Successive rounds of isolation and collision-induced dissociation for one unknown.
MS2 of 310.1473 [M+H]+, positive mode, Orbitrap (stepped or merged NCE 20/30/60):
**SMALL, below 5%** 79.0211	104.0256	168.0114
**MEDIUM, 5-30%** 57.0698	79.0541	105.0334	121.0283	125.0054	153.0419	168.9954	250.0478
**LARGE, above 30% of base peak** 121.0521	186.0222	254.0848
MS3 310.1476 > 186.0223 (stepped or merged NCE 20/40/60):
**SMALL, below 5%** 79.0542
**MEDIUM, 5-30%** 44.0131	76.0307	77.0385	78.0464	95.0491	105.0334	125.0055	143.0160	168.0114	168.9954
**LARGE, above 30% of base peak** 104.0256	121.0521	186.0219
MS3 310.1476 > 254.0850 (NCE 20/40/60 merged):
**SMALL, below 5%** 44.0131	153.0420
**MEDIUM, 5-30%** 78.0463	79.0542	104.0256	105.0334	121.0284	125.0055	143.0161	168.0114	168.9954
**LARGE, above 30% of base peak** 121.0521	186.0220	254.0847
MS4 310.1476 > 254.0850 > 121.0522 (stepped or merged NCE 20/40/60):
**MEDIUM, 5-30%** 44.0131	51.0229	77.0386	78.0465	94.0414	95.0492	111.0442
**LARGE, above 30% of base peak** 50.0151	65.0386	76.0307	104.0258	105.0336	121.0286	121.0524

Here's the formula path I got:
C16H24NO3S+ -(C9H16)-> C7H8NO3S+
C16H24NO3S+ -(C4H8)-> C12H16NO3S+ -(C5H9O2S)-> C7H7NO+
What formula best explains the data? C16H23NO3S. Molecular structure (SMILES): CC(C)(C)NC(=O)c1ccc(S(=O)(=O)C2CCCC2)cc1.
